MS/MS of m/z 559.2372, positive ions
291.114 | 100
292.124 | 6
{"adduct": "[2M+Na]+", "neutral_mass": "268.1245", "formula": "C13H20N2O2S", "precursor_ion": "C26H40N4NaO4S2+", "fragments": "291.114 C13H20N2NaO2S+", "smiles": "CCC(NC(=O)c1cscc1C)(C(N)=O)C(C)C", "name": "2-ethyl-3-methyl-2-[(4-methylthiophen-3-yl)formamido]butanamide", "instrument": "Bruker timsTOF Pro 2", "collision_energy": "60 eV", "ccs": "233.5"}
